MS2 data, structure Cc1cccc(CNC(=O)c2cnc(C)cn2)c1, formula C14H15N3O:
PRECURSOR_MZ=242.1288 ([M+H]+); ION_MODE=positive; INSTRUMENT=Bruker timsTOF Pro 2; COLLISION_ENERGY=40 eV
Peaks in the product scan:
```
95.0607: 1.00 "C5H7N2+"
105.0700: 0.56 "C8H9+"
120.0814: 0.20 "C8H10N+"
93.0699: 0.15 "C7H9+"
79.0540: 0.12 "C6H7+"
77.0384: 0.10 "C6H5+"
103.0541: 0.09 "C8H7+"
68.0490: 0.06
91.0547: 0.03 "C7H7+"
```
CCS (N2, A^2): 167.9
